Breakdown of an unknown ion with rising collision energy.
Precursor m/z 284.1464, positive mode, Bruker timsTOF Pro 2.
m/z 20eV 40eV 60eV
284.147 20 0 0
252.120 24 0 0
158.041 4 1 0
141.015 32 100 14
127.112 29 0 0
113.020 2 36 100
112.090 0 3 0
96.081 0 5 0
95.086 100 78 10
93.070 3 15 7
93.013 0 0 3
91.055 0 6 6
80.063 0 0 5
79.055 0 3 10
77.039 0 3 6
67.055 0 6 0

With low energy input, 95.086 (C7H11+) is the prominent product ion; with high energy input, 113.020 (C6H3F2+) is.
Q: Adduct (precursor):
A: [M+H]+
Q: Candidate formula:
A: C15H19F2NO2
Q: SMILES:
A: COC1C(C)C(NC(=O)c2cc(F)cc(F)c2)C1(C)C
